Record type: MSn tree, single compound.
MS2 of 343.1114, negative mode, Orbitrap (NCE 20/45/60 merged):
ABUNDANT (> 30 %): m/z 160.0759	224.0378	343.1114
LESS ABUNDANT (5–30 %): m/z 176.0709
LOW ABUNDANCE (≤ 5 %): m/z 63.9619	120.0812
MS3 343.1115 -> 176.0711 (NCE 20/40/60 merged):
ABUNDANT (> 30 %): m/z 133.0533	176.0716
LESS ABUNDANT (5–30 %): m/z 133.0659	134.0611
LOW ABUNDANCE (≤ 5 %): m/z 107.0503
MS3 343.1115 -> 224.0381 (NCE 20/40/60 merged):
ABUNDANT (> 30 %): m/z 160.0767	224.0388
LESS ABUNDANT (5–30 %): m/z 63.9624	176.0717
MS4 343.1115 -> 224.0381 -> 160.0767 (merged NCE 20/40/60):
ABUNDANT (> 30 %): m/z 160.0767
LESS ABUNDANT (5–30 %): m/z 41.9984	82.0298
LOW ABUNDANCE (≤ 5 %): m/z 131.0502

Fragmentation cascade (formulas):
C18H19N2O3S- -(C8H9N)-> C10H10NO3S- -(O2S)-> C10H10NO-
ADDUCT: [M-H]-
FORMULA: C18H20N2O3S
SMILES: Cc1cccc(C)c1NS(=O)(=O)c1ccc(C2CNC(=O)C2)cc1
NAME: N-(2,6-dimethylphenyl)-4-(5-oxo-3-pyrrolidinyl)benzenesulfonamide
